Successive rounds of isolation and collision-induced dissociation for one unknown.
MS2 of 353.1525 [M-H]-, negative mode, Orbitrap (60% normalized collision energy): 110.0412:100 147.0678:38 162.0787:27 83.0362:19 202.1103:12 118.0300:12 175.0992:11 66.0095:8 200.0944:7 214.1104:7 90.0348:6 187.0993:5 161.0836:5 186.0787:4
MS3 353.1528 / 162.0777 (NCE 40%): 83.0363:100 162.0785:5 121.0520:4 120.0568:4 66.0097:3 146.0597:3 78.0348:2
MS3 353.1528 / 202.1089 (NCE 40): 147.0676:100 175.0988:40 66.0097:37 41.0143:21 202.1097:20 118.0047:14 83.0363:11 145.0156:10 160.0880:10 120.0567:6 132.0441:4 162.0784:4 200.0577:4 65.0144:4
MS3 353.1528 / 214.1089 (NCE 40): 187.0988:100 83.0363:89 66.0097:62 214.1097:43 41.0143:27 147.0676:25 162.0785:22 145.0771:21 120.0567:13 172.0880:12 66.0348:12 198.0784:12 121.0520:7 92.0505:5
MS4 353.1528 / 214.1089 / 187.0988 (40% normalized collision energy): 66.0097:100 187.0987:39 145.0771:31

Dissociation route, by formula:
C18H18FN6O-, minus C11H10FNO gives C7H8N5-
C18H18FN6O-, minus C8H6FNO gives C10H12N5-
C18H18FN6O-, minus C7H6FNO gives C11H12N5-, minus CHN gives C10H11N4-
{"formula": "C18H19FN6O", "smiles": "CCc1cc(NC2CCCN(c3ccccc3F)C2=O)n2ncnc2n1", "name": "3-({5-ethyl-[1,2,4]triazolo[1,5-a]pyrimidin-7-yl}amino)-1-(2-fluorophenyl)piperidin-2-one"}
